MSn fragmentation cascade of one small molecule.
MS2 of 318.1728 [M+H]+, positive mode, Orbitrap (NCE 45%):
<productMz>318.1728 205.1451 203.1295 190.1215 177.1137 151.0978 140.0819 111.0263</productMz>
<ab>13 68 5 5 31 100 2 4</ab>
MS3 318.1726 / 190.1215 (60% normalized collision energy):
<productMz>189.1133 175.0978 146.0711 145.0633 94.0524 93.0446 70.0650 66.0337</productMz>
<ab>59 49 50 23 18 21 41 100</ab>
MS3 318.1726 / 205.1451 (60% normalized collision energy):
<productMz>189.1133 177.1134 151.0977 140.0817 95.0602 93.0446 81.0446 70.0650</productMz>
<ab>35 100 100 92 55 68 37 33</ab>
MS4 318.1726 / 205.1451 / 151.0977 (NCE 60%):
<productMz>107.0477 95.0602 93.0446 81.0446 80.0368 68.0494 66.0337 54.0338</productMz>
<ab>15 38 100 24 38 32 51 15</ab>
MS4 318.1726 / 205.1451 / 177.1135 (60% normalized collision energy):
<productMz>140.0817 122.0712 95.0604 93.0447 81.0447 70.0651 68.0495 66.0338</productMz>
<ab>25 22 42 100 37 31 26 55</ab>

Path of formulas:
C16H21FN5O+, minus C5H4FNO gives C11H17N4+, minus C4H6 gives C7H11N4+
C16H21FN5O+, minus C5H4FNO gives C11H17N4+, minus C2H4 gives C9H13N4+
{"formula": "C16H20FN5O", "smiles": "CN(C)c1ccnc(N2CCC(COc3ccc(F)cn3)C2)n1"}
